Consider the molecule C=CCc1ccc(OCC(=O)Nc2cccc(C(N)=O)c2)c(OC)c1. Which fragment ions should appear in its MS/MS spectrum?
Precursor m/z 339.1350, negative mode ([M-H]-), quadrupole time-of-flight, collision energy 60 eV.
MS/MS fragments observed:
over 30%: 148.053 | 5 to 30%: 121.030, 147.045 | up to 5%: 175.050, 223.100
